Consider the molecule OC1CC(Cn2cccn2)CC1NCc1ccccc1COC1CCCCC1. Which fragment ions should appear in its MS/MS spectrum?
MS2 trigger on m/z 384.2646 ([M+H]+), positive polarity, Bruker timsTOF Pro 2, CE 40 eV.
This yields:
S (>30%): 93.070 [C7H9+], 105.070 [C8H9+], 121.065 [C8H9O+], 198.128 [C14H16N+], 216.139 [C14H18NO+]
M (5-30%): 69.045 [C3H5N2+], 77.039 [C6H5+], 79.054 [C6H7+], 91.055 [C7H7+], 97.065 [C6H9O+], 118.065 [C8H8N+], 120.081 [C8H10N+], 132.082 [C9H10N+], 165.103 [C9H13N2O+], 172.113 [C12H14N+], 196.112 [C14H14N+], 284.176 [C17H22N3O+]
W (<5%): 114.092 [C6H12NO+], 147.092 [C9H11N2+], 171.092
CCS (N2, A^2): 190.7
